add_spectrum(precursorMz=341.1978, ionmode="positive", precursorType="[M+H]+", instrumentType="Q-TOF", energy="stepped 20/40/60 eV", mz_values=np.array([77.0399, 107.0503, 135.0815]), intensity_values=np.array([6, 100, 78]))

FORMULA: C19H24N4O2
SMILES: CCOc1ccc(CN2CCN(C(=O)c3cnc(C)cn3)CC2)cc1
